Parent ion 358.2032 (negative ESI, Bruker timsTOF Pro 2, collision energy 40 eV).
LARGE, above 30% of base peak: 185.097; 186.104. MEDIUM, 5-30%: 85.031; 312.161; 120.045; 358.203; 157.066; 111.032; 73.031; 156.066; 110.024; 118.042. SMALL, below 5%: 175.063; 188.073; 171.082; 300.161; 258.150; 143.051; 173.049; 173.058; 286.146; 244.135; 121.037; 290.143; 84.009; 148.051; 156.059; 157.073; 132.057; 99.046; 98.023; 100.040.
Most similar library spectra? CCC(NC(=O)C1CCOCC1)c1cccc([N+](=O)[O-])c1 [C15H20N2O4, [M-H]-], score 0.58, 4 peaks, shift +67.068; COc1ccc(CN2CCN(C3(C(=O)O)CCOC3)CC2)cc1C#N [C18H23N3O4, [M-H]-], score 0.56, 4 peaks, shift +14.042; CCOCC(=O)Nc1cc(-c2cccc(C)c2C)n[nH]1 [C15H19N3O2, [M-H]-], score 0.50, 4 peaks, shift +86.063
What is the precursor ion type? [M-H]-
Formula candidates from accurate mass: C13H31ClFN5O3 (+1.5 ppm), C12H31FN5O4P (+2.0 ppm), C21H29NO4 (+2.3 ppm), C16H27F2N5O2 (-7.8 ppm), C17H25N7O2 (+9.8 ppm); 30 CHNOPSFCl formulas within 10 ppm
Write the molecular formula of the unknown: C21H29NO4
Which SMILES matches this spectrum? c1(OC)ccc(C2(C(=O)NCC3(O)CCOC3C)CC3(CCC3)C2)cc1
What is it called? N-[(3-hydroxy-2-methyloxolan-3-yl)methyl]-2-(4-methoxyphenyl)spiro[3.3]heptane-2-carboxamide
